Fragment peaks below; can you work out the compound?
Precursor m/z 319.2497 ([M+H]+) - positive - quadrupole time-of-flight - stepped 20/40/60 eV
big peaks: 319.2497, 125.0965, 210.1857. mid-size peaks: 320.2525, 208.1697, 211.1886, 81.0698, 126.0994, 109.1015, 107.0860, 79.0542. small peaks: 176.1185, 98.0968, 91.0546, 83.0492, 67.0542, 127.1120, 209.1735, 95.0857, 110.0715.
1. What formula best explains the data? C18H30N4O
2. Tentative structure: CCC1CC(CN2CCC(N(C)c3cccnn3)CC2)CCO1
3. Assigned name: N-{1-[(2-ethyloxan-4-yl)methyl]piperidin-4-yl}-N-methylpyridazin-3-amine
